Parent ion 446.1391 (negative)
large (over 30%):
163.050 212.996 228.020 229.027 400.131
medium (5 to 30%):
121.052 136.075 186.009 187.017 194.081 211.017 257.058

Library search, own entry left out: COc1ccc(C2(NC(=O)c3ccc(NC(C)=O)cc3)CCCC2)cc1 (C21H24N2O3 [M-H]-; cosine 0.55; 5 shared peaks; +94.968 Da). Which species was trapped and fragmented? [M+HCOO]-. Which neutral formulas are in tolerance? C20H23N3O4S (-0.1 ppm), C20H20F5NO2 (-1.3 ppm), C11H23F4N3O8 (-3.1 ppm), C15H18F3N7O3 (-3.6 ppm); 71 CHNOPSFCl formulas within 5 ppm. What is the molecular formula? C20H23N3O4S. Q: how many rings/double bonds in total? 11. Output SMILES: CCOc1ccc(NC(C)=O)cc1S(=O)(=O)NCCc1c[nH]c2ccccc12. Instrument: Orbitrap ID-X. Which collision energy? merged NCE 15/20/60.
